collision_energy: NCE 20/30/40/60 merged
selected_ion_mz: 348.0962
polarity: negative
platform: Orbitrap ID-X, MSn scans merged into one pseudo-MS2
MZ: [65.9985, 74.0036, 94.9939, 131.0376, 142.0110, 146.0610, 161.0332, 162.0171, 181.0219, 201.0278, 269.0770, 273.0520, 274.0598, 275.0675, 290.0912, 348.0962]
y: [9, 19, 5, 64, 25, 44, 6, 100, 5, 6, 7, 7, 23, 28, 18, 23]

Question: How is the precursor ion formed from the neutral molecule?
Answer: [M-H]-
Question: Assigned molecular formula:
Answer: C17H14F3N3O2
Question: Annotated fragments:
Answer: 290.0912 C15H11F3N3-, 201.0278 C8H4F3N2O-, 146.0610 C9H8NO-, 131.0376 C8H5NO-, 74.0036 C5N-
Question: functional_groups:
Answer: amide, benzene ring, pyridine, indole, trifluoromethyl
Question: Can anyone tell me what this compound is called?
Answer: EiM08-38345
Question: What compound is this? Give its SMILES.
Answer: Cn1ccc2c(OCC(=O)Nc3ccc(C(F)(F)F)nc3)cccc21
